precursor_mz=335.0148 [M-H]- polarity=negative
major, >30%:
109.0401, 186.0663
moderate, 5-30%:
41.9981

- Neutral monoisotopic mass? 336.0222
- Candidate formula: C13H13BrN4O2
- Which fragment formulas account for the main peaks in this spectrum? 109.0401 C5H5N2O-; 41.9981 CNO-
- Best-matching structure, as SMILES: Cc1ccc(=O)n(CCNC(=O)c2cncc(Br)c2)n1
- Which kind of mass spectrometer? Orbitrap ID-X
- Which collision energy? NCE 30%
